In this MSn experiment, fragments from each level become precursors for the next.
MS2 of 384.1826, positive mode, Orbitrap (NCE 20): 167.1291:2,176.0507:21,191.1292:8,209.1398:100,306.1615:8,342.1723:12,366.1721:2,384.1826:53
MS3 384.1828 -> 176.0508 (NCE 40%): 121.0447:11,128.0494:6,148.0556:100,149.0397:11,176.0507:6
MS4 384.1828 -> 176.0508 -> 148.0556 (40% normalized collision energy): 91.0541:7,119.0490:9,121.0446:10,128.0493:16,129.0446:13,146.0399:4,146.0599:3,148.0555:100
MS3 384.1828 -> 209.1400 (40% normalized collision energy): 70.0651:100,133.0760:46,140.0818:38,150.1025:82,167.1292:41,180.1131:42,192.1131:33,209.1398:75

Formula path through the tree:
C20H23FN5O2+ -(C10H16N4O)-> C10H7FNO+ -(CO)-> C9H7FN+
C20H23FN5O2+ -(C10H6FNO)-> C10H17N4O+
1. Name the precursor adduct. [M+H]+
2. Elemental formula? C20H22FN5O2
3. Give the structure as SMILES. CC(=O)Nc1cn[nH]c1C1CCCN(C(=O)Cc2c[nH]c3cc(F)ccc23)C1
